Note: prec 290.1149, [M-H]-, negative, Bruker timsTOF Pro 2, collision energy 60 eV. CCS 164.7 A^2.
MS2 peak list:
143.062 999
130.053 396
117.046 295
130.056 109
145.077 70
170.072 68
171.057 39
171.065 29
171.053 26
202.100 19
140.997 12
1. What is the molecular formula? C14H17N3O4
2. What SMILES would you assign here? CC(O)(CNC(=O)CCc1nc2ccccc2[nH]1)C(=O)O
